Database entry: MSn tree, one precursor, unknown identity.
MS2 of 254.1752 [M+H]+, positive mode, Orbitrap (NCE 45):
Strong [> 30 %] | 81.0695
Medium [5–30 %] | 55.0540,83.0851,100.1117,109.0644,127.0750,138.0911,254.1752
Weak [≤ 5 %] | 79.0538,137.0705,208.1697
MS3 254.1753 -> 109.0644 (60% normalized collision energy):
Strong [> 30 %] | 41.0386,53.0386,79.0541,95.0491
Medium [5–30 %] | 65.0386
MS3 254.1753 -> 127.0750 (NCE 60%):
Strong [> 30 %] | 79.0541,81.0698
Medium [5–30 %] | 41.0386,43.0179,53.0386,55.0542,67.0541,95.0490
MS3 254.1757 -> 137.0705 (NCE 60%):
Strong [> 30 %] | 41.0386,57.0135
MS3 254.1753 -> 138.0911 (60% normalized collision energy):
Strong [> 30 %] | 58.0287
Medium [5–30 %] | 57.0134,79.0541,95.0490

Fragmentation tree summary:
C14H24NO3+ -(C7H15NO2)-> C7H9O+
C14H24NO3+ -(C7H13NO)-> C7H11O2+
C14H24NO3+ -(C6H12O2)-> C8H12NO+
FORMULA	C14H23NO3
SMILES	CC1CC(C)CN1C(=O)C1CCC(C(=O)O)CC1
